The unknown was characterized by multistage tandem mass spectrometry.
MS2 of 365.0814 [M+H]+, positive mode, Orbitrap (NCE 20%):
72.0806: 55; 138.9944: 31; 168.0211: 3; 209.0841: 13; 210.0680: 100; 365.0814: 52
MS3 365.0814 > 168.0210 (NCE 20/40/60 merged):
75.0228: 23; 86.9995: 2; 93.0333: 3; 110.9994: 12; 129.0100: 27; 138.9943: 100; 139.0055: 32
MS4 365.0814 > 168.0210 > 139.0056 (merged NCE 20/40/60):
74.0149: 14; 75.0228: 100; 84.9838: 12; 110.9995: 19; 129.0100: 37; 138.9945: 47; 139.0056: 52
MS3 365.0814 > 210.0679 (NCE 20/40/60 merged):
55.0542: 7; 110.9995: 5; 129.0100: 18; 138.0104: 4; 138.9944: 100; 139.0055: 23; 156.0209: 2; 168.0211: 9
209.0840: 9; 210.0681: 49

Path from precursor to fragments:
C18H19Cl2N2O2+ -(C10H12ClNO)-> C8H7ClNO+
C18H19Cl2N2O2+ -(C7H6ClNO)-> C11H13ClNO+
- Chemical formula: C18H18Cl2N2O2
- What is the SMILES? O=C(NCCCCNC(=O)c1cccc(Cl)c1)c1cccc(Cl)c1
